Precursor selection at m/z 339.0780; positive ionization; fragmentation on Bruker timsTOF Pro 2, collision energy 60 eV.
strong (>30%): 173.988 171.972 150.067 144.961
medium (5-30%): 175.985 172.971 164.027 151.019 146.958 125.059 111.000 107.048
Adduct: [M+H]+
Formula: C15H16Cl2N4O
Smiles: Cn1ccnc(NC2CCN(c3ccc(Cl)cc3Cl)C2)c1=O
Name: 3-{[1-(2,4-dichlorophenyl)pyrrolidin-3-yl]amino}-1-methyl-1,2-dihydropyrazin-2-one
